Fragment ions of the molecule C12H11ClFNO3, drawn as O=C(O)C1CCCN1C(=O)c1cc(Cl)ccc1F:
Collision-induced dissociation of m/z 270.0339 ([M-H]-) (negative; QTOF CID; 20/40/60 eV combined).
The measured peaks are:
170.0582  4
170.0637  17
178.0008  13
178.0069  100 C9H5ClNO-
206.0360  12 C11H9ClNO-
206.0405  14
